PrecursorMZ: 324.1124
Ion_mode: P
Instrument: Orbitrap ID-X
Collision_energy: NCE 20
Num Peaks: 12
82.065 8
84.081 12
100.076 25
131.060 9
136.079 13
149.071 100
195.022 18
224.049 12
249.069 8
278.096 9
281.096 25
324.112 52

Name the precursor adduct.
[M+H]+
Write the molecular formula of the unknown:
C13H17N5O3S
Give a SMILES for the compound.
Cn1nnnc1-c1cccc(S(=O)(=O)N2CCC(CO)C2)c1
